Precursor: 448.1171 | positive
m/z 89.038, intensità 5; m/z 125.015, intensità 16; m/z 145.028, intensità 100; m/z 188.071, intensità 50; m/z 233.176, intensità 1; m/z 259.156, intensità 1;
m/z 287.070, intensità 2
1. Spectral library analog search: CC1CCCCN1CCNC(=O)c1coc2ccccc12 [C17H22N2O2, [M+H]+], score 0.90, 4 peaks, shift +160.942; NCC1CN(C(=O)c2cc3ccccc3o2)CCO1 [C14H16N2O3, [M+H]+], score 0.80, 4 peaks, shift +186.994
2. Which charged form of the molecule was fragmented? [M+H]+
3. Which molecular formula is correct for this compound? C23H18ClN5O3
4. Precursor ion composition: C23H19ClN5O3+
5. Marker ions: 125.015 = chlorobenzyl
6. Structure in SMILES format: n1(Cc2cccc(Cl)c2)cnc2c(cnn2CCNC(=O)c2cc3ccccc3o2)c1=O
7. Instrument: Orbitrap ID-X
8. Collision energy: NCE 60
